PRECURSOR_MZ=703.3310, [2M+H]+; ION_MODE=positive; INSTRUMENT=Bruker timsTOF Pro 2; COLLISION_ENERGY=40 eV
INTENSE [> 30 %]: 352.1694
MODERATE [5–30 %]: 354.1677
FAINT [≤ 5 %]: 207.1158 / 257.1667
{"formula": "C17H25N3O3S", "precursor_ion": "C34H51N6O6S2+", "smiles": "CS(=O)(=O)NC1CCCCC1CNC(=O)C1CC1c1cccnc1"}
